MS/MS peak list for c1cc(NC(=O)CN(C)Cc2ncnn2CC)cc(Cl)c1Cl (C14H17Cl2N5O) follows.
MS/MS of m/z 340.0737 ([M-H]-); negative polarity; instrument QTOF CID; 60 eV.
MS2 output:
82.0408=0.076
123.9954=0.127
159.9724=1.000
163.9894=0.066
199.9676=0.527
CCS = 178.0
